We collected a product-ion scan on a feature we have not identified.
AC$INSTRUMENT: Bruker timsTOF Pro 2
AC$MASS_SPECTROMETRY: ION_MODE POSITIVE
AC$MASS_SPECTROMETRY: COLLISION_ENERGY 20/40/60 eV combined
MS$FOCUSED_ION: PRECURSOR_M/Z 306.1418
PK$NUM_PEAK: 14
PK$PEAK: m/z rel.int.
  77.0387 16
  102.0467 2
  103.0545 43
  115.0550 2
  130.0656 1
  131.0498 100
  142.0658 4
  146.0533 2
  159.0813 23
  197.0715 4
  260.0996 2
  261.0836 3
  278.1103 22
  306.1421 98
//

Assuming [M+H]+, subtracting the adduct gives 306.1418 - 1.0073 = 305.1345 Da for the neutral.
Mass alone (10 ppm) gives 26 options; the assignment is C16H17F2N3O, error +1.8 ppm, RDBE 9.
My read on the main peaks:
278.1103 C14H14F2N3O+, loss of ethylene (C2H4)
159.0813 C11H11O+, loss of C5H7F2N3
131.0498 C9H7O+, loss of C7H11F2N3
103.0545 C8H7+, loss of C8H11F2N3O
77.0387 C6H5+, loss of C10H13F2N3O; phenyl
Pretty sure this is c1(C2CCC2)ccc(C(=O)Nc2cnn(CC(F)F)c2)cc1 - formula checks out as C16H17F2N3O.
